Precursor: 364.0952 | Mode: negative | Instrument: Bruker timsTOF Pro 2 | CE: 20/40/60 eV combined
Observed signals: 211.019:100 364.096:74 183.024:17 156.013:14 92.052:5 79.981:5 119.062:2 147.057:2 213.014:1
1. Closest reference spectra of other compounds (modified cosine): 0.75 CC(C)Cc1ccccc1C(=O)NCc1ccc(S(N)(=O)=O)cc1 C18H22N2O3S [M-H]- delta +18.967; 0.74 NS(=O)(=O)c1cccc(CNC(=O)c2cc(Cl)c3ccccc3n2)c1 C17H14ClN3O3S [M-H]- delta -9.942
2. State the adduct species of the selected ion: [M-H]-
3. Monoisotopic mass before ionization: 365.1021
4. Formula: C14H18F3N3O3S
5. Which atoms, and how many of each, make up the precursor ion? C14H17F3N3O3S-
6. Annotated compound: N-[(3-sulfamoylphenyl)methyl]-4-(trifluoromethyl)piperidine-1-carboxamide
7. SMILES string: NS(=O)(=O)c1cccc(CNC(=O)N2CCC(C(F)(F)F)CC2)c1
